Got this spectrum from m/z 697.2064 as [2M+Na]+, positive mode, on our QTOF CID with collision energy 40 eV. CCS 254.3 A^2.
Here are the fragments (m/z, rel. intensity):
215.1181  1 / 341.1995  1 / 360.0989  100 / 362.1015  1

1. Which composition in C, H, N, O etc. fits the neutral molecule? C15H19N3O4S
2. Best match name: 3-{[9a-(hydroxymethyl)-octahydropyrazino[2,1-c][1,4]oxazin-8-yl]sulfonyl}benzonitrile
3. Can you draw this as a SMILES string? N#Cc1cccc(S(=O)(=O)N2CCN3CCOCC3(CO)C2)c1
